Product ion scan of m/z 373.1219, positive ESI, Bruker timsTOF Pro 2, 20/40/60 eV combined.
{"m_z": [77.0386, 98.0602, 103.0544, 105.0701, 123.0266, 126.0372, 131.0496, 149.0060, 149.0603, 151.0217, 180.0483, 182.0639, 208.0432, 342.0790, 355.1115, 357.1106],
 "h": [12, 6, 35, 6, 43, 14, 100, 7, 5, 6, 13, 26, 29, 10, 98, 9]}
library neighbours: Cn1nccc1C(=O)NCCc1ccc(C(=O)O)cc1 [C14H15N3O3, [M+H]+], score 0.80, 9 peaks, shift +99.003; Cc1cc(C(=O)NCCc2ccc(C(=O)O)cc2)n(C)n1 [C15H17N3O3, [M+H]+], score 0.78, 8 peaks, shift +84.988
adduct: [M+H]+
formula: C19H20N2O4S
neutral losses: H2O (water) to 355.1115
rdbe: 11
smiles: CN1C(=O)CC(C(=O)NCCc2ccc(C(=O)O)cc2)C1c1cccs1
